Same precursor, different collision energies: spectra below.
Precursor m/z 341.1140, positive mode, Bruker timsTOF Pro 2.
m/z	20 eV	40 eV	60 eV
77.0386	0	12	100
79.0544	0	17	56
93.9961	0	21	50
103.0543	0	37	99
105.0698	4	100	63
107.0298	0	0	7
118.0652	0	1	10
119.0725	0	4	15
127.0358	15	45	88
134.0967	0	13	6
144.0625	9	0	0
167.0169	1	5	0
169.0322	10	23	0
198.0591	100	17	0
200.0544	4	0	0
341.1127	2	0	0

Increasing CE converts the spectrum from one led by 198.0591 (C9H12NO2S+) to one led by 77.0386 (C6H5+).
{"adduct": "[M+H]+", "fragments": "198.0591 C9H12NO2S+; 169.0322 C8H9O2S+; 134.0967 C9H12N+; 127.0358 C7H5F2+; 119.0725 C8H9N+; 105.0698 C8H9+; 103.0543 C8H7+; 93.9961 CH4NO2S+", "formula": "C16H18F2N2O2S", "smiles": "CNS(=O)(=O)c1cccc(C(C)NCc2ccc(F)c(F)c2)c1"}
